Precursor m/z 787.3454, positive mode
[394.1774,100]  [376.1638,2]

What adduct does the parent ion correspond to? [2M+H]+
Which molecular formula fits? C22H23N3O4
Deduce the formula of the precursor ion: C44H47N6O8+
Exercise: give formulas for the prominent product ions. 394.1774 C22H24N3O4+
Suggested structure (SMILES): COCC1(O)CCN(C(=O)c2nn(-c3ccccc3)c(=O)c3ccccc23)CC1
Instrument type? Bruker timsTOF Pro 2
CE: 20 eV
CCS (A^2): 273.1
